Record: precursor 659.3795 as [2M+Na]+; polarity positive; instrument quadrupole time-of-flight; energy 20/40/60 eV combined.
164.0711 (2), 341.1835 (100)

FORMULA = C18H26N2O3
SMILES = COc1cccc2c1CCN(CC(O)CN1CCCC1=O)CC2
